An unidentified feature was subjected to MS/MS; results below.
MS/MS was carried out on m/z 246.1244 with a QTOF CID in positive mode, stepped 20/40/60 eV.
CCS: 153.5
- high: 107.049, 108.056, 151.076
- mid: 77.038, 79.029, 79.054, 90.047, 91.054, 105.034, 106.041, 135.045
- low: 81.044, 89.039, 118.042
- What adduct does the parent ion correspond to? [M+H]+
- Formula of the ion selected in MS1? C13H16N3O2+
- Determine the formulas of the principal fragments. 151.076 C9H11O2+; 108.056 C5H6N3+; 107.049 C7H7O+
- Proposed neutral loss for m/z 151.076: C4H5N3
- Composition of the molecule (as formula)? C13H15N3O2
- Rings/DBs: 8
- What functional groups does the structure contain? methoxy; benzene ring; pyrimidine
- Structure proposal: COc1ccc(CNc2ncccn2)cc1OC
